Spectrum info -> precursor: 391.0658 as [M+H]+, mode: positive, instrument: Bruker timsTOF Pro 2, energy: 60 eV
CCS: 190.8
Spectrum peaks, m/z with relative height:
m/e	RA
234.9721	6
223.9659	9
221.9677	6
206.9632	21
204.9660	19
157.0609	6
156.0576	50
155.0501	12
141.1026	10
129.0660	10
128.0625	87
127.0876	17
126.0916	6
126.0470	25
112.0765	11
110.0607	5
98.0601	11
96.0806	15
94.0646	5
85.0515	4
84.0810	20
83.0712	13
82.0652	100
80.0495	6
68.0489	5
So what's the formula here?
C18H19BrN2O3
Annotated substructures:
amide, benzene ring, piperidine, aryl bromide
Any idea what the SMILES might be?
NC(=O)C1CCN(C(=O)COc2ccc3cc(Br)ccc3c2)CC1
